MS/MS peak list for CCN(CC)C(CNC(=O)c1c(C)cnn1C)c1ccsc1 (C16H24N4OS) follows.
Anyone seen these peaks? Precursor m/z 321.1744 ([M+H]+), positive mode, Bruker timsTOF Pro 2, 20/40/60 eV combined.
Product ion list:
123.0560 (999), 248.0857 (293), 74.0973 (54), 97.0767 (25), 321.1754 (22)
